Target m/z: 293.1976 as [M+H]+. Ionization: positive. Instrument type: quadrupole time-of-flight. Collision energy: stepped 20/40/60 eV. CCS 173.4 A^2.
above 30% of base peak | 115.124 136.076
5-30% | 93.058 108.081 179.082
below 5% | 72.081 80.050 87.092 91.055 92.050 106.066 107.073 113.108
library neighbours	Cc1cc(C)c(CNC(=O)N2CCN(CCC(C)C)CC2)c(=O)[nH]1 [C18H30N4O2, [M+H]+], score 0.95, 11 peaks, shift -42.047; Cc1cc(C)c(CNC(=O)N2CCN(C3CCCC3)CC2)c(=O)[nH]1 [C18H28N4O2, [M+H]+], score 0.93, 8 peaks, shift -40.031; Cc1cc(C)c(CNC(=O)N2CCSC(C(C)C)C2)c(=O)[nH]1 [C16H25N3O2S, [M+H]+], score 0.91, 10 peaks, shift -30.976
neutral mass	292.1899
candidate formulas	C8H24N10S (-1.0 ppm), C15H24N4O2 (+1.4 ppm), C15H32OS2 (+3.0 ppm); 10 CHNOPSFCl formulas within 10 ppm
formula	C15H24N4O2
fragments	136.076 C8H10NO+, 115.124 C6H15N2+, 108.081 C7H10N+
smiles	C(NC(=O)N1CCN(CC)CC1)c1c(C)cc(C)[nH]c1=O
